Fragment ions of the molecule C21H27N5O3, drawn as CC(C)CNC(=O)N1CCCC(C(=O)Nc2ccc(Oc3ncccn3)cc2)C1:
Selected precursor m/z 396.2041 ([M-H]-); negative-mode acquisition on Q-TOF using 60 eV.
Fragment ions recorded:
186.0678 [100] C10H8N3O-
134.0251 [46] C7H4NO2-
107.0380 [29]
95.0253 [29] C4H3N2O-
297.1355 [12] C16H17N4O2-
158.0724 [9] C9H8N3-
83.0505 [8] C5H7O-
106.0299 [6] C6H4NO-
81.0341 [4] C5H5O-
218.1047 [3]
159.0552 [3]
